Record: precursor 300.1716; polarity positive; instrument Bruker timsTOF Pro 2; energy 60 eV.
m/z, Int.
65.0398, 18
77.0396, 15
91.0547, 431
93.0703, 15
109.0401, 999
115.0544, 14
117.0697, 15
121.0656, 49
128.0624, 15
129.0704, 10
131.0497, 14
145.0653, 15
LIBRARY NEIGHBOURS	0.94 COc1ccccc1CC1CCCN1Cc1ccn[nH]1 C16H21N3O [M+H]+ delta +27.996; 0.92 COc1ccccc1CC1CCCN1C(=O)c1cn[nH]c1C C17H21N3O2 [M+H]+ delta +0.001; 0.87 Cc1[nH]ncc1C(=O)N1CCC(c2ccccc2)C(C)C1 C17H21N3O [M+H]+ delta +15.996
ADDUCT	[M+H]+
FORMULA	C17H21N3O2
FRAGMENTS	121.0656 C8H9O+; 109.0401 C5H5N2O+; 91.0547 C7H7+
GROUPS	amide; methoxy; benzene ring; pyrrolidine; pyrazole
SMILES	COc1ccccc1CC1CCCN1C(=O)c1cc(C)[nH]n1
